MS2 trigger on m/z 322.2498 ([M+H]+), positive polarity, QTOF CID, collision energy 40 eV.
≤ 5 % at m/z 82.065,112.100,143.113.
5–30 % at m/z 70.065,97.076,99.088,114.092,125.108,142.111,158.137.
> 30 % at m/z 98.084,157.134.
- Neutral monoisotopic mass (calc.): 321.2416
- Candidate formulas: C11H31N9S (+0.7 ppm), C15H32FN3O3 (-0.8 ppm), C18H31N3O2 (+2.8 ppm), C13H29F2N7 (-8.5 ppm), C23H31N (-9.7 ppm); 10 CHNOPSFCl formulas within 10 ppm
- Suggest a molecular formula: C18H31N3O2
- 2D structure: COCCN1CCN(CC(=O)N(C2=CCCCC2)C2CC2)CC1
